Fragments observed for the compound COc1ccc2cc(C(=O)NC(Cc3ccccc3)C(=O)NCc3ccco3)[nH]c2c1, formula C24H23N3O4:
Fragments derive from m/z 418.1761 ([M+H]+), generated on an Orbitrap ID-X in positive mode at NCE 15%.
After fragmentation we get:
strong (>30%): 293.1286 321.1236
medium (5-30%): 174.0551 250.1224 254.0810
weak (<5%): 81.0332
